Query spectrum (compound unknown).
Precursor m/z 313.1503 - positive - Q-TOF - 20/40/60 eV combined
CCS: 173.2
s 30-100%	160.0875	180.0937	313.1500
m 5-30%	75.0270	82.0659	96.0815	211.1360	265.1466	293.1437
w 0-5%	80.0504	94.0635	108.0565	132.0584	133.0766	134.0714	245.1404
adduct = [M+H]+
neutral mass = 312.1420
precursor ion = C14H22FN4OS+
fragments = 293.1437 C14H21N4OS+, 265.1466 C13H18FN4O+, 211.1360 C10H16FN4+, 180.0937 C9H11FN3+, 133.0766 C8H9N2+, 96.0815 C6H10N+, 82.0659 C5H8N+, 75.0270 C3H7S+
neutral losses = FH (hydrogen fluoride) to 293.1437, CH4S (methanethiol) to 265.1466
formula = C14H21FN4OS
rdbe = 6
groups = amide; aniline nitrogen; thioether; pyrrolidine; pyrimidine
smiles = CSCCC(=O)N(C)CC1CC(F)CN1c1ccncn1
